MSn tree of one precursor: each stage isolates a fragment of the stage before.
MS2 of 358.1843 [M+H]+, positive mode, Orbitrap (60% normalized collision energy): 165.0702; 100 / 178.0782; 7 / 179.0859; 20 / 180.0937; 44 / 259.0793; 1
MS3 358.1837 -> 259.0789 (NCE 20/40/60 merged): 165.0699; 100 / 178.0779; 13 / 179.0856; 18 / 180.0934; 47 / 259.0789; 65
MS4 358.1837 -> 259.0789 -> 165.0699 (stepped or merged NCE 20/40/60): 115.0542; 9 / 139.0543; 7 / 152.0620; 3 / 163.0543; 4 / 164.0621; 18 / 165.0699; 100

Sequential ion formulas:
C21H28NO2S+ -(C6H13N)-> C15H15O2S+
- Elemental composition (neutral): C21H27NO2S
- Tentative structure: Cc1ccc(C(NC2CCCCC2)c2cccc(S(C)(=O)=O)c2)cc1
